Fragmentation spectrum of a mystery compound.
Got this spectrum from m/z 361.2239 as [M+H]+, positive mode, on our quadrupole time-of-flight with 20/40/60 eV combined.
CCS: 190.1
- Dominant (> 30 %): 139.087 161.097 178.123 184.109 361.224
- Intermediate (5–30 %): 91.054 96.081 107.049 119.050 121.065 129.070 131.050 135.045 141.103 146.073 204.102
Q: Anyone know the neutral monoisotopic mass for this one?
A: 360.2161
Q: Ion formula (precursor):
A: C19H29N4O3+
Q: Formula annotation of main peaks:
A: 184.109 C8H14N3O2+, 178.123 C11H16NO+, 139.087 C7H11N2O+
Q: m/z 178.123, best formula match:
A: C11H16NO+
Q: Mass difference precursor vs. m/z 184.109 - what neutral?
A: C11H15NO
Q: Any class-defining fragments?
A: 91.054 = benzyl/tropylium
Q: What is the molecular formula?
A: C19H28N4O3
Q: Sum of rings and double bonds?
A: 8
Q: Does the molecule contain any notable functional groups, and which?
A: amide; methoxy; tertiary amine; urea; benzene ring; piperidine; pyrrolidine
Q: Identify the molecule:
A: N-[1-(carbamoylmethyl)piperidin-4-yl]-2-(4-methoxyphenyl)pyrrolidine-1-carboxamide
Q: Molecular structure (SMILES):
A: COc1ccc(C2CCCN2C(=O)NC2CCN(CC(N)=O)CC2)cc1
